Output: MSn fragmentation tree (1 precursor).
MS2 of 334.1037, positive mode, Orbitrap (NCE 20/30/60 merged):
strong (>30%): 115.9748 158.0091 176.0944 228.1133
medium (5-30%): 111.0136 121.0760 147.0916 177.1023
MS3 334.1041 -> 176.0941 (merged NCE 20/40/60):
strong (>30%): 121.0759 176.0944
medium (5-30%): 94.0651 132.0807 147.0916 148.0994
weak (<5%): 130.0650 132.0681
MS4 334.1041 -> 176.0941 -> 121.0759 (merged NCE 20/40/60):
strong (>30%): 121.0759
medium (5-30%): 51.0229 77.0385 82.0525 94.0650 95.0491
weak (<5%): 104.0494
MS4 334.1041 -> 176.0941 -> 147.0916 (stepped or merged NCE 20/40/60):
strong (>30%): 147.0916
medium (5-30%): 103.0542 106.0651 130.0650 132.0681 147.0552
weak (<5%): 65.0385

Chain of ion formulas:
C16H20N3OS2+ -(C6H8NS2)-> C10H12N2O+ -(C3H3O)-> C7H9N2+
C16H20N3OS2+ -(C6H8NS2)-> C10H12N2O+ -(CHO)-> C9H11N2+
Question: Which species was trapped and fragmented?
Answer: [M+H]+
Question: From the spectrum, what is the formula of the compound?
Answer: C16H19N3OS2
Question: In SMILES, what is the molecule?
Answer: CSCc1cnc(CNc2ccc3c(c2)CCCC(=O)N3)s1
